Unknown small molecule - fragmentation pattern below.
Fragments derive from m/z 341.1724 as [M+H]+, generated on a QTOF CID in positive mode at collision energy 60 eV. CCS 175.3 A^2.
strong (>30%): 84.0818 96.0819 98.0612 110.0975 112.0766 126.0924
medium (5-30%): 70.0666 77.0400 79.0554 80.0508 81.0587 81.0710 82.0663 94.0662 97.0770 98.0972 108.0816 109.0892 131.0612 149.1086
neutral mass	340.1648
precursor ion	C17H21N6O2+
fragments	126.0924 C7H12NO+; 112.0766 C6H10NO+; 110.0975 C7H12N+; 109.0892 C7H11N+; 108.0816 C7H10N+; 98.0612 C5H8NO+; 96.0819 C6H10N+; 84.0818 C5H10N+
diagnostic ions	84.0818 = tetrahydropyridinium (piperidine type), 77.0400 = phenyl
formula	C17H20N6O2
rdbe	11
groups	alcohol, tertiary amine, benzene ring, piperidine
smiles	OC1(Cn2ccnn2)CCCN(Cc2nc(-c3ccccc3)no2)C1
